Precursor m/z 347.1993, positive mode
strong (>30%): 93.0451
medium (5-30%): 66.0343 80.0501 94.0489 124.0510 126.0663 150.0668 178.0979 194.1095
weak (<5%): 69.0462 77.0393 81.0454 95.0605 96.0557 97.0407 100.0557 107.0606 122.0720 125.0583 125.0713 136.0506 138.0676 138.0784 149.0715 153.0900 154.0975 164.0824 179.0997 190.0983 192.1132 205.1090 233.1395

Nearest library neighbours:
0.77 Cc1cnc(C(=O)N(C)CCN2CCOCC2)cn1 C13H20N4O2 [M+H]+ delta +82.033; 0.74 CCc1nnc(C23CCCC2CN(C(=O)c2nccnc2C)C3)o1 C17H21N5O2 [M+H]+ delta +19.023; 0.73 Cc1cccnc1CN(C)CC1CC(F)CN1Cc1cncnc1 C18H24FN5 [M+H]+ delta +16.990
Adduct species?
[M+H]+
Anyone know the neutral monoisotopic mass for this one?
346.1917
Formula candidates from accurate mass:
C17H23FN6O (+0.8 ppm), C13H28F2N2O6 (+1.4 ppm), C16H30ClF3O2 (+9.8 ppm); 37 CHNOPSFCl formulas within 10 ppm
Which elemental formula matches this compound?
C17H23FN6O
Assign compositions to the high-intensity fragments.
178.0979 C9H12N3O+; 150.0668 C7H8N3O+; 93.0451 C5H5N2+
Double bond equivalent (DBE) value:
9
Inferred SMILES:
CCn1ccnc(N(C)CC2CC(F)CN2Cc2cncnc2)c1=O
MS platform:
Bruker timsTOF Pro 2
Energy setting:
60 eV
CCS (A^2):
175.9
